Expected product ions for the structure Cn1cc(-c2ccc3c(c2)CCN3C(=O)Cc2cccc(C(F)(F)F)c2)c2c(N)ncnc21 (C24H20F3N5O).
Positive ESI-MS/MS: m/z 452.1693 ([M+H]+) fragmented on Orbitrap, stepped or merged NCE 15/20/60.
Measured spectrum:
BIG PEAKS (over 30%): 452.1690 [C24H21F3N5O+] / 266.1403 [C15H16N5+] / 264.1246 [C15H14N5+] / 249.1138 [C15H13N4+] / 238.1216 [C16H16NO+]
MID-SIZE PEAKS (5 to 30%): 265.1324 / 222.1029 [C14H12N3+] / 159.0417 [C8H6F3+]
